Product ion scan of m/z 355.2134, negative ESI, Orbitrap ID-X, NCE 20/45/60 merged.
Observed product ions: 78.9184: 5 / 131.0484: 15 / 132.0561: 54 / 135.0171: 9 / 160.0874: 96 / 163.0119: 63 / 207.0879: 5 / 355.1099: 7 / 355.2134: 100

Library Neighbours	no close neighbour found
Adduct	[M-H]-
Candidate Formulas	C20H36OS2 (-0.2 ppm), C10H26F2N10O2 (-0.4 ppm), C20H28N4O2 (-1.5 ppm), C12H30ClFN8O (-2.3 ppm), C14H33ClN4O4 (+4.6 ppm); 19 CHNOPSFCl formulas within 5 ppm
Formula	C20H28N4O2
Smiles	C1COCCC12CCC(NC(=O)c1cc3cnn(CC)c3nc1C)CC2
